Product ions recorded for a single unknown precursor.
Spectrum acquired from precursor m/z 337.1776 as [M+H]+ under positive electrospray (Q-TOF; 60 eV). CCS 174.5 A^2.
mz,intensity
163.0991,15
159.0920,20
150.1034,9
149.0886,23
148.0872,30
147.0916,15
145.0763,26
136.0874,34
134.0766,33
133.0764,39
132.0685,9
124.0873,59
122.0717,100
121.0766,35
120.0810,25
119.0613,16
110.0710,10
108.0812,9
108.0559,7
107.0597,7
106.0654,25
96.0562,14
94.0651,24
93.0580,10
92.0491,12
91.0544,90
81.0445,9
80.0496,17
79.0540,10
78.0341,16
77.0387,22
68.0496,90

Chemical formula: C18H20N6O
Candidate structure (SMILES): Cc1cccc(-c2noc(CN3CCn4c(nnc4C4CC4)C3)n2)c1
